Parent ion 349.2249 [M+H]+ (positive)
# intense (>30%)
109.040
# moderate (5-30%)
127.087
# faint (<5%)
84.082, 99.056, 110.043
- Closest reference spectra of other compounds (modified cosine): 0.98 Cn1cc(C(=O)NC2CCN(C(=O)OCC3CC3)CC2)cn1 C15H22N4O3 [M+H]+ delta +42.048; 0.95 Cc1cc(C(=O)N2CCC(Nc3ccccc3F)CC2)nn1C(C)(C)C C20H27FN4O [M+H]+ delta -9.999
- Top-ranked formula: C18H28N4O3
- Assign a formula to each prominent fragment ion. 127.087 C6H11N2O+; 109.040 C5H5N2O+; 84.082 C5H10N+
- Inferred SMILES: Cn1cc(C(=O)NC2CCN(C(=O)OCC3CCCCC3)CC2)cn1
- Molecule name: cyclohexylmethyl 4-(1-methyl-1H-pyrazole-4-amido)piperidine-1-carboxylate
- Instrument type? Bruker timsTOF Pro 2
- CE: 40 eV
- CCS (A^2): 188.2
